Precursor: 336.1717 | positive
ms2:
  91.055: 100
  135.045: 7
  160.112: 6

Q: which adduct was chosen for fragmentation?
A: [M+H]+
Q: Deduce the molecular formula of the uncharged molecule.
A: C20H21N3O2
Q: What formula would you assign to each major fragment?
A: 160.112 C11H14N+; 91.055 C7H7+
Q: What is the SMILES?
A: o1nc(CN(Cc2ccccc2)C2CC2)nc1-c1ccc(OC)cc1
Q: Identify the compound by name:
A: N-benzyl-N-{[5-(4-methoxyphenyl)-1,2,4-oxadiazol-3-yl]methyl}cyclopropanamine
Q: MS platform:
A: Bruker timsTOF Pro 2
Q: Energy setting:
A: 40 eV
Q: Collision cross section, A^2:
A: 183.0
